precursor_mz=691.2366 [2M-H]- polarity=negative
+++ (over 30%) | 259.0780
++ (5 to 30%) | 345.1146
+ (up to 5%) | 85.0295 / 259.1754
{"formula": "C19H19FO5", "fragments": "345.1146 C19H18FO5-, 259.0780 C15H12FO3-", "smiles": "COc1cc(-c2cc3c(cc2OC(C)(C)C(=O)O)OCC3)ccc1F", "instrument": "Bruker timsTOF Pro 2", "collision_energy": "40 eV", "ccs": "240.6"}
